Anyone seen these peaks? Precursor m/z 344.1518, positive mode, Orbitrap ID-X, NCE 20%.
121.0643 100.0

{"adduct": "[M+H]+", "formula": "C17H18FN5O2", "groups": "amide, methoxy, benzene ring, pyrazole", "smiles": "c1(OC)ccc(Cn2ccc(NC(=O)c3cnn(CCF)c3)n2)cc1"}
